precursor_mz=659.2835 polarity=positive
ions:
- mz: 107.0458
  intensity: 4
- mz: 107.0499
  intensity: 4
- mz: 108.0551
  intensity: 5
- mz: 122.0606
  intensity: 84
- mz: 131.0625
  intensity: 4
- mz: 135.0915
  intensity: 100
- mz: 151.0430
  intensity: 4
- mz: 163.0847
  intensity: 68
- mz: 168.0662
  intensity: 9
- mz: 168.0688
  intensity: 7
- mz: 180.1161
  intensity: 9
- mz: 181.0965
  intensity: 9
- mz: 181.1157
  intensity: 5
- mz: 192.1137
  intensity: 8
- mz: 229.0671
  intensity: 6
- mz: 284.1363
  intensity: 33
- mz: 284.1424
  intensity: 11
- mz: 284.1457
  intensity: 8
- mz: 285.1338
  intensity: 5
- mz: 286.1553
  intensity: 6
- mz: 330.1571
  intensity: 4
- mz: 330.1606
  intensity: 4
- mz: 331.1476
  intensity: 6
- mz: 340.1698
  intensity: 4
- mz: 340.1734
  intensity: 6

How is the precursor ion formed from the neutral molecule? [2M+H]+. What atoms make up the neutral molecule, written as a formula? C17H19N3O4. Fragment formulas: 286.1553 C16H20N3O2+; 192.1137 C10H14N3O+; 168.0662 C8H10NO3+; 163.0847 C9H11N2O+; 135.0915 C8H11N2+; 122.0606 C7H8NO+; 108.0551 C5H6N3+; 107.0499 C7H7O+. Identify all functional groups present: carboxylic acid; amide; furan; pyrazole. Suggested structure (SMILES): OC(=O)C1c2ccoc2CCN1C(=O)Cc1n[nH]c2c1CCCC2. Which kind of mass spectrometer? Bruker timsTOF Pro 2. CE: 60 eV. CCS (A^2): 248.5.
